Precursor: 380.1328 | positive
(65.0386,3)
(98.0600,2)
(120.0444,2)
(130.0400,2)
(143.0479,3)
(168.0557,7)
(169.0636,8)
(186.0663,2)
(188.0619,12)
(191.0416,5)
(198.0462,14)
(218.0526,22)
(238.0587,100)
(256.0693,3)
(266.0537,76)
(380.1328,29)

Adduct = [M+H]+
Neutral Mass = 379.1256
Formula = C17H16F3N5O2
Smiles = O=C1CC(CNC(=O)c2cccc(Nc3nccc(C(F)(F)F)n3)c2)CN1
Instrument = Orbitrap ID-X, MSn scans merged into one pseudo-MS2
Collision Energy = NCE 15/20/30/40/60 merged
